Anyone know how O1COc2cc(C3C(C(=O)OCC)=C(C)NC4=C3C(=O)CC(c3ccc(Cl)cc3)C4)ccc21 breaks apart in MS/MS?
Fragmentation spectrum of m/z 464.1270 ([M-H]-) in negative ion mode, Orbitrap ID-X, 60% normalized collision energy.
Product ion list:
65.0025 Th, 18
91.0181 Th, 100
147.0188 Th, 27
178.0858 Th, 16
230.0805 Th, 22
254.0358 Th, 18
268.0515 Th, 15
270.0672 Th, 20
